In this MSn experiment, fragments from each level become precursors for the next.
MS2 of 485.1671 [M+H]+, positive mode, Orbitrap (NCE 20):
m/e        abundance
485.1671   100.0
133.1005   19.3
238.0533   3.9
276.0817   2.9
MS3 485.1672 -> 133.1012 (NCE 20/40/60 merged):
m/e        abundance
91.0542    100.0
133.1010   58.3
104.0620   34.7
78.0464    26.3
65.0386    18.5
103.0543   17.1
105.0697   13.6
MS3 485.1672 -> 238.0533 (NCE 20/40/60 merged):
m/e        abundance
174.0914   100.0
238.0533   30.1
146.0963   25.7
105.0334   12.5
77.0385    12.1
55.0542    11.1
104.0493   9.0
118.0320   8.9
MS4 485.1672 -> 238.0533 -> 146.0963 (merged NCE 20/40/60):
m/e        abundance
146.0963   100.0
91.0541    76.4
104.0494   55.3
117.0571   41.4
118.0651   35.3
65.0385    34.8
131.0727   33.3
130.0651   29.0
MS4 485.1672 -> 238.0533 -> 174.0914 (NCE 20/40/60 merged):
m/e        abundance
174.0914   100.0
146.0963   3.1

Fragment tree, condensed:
C24H29N4O3S2+ -(C13H17N3S)-> C11H12NO3S+ -(CO3S)-> C10H12N+
C24H29N4O3S2+ -(C13H17N3S)-> C11H12NO3S+ -(O2S)-> C11H12NO+
Question: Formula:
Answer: C24H28N4O3S2
Question: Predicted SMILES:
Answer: c1cc(S(=O)(=O)N2CCCC2)ccc1C(=O)N1CCN(c2nc3c(C)ccc(C)c3s2)CC1
